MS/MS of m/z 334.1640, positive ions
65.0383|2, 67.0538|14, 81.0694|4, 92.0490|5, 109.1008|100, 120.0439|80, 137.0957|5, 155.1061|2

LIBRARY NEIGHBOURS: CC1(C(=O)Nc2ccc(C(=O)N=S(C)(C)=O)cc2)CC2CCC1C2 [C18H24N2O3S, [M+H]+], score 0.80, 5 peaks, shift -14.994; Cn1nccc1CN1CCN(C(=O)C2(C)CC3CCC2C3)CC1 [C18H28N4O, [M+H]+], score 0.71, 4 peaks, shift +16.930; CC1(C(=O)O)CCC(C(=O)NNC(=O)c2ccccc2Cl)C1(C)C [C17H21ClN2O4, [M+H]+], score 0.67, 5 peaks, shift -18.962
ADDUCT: [M+H]+
FORMULA: C18H23NO5
NAME: Benzoic acid, 2-[(3-carboxy-2,2,3-trimethylcyclopentanecarbonyl)amino]-, methyl ester
SMILES: C(=O)(O)C1(C)CCC(C(=O)Nc2ccccc2C(=O)OC)C1(C)C
INSTRUMENT: Orbitrap ID-X
COLLISION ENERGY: NCE 60%
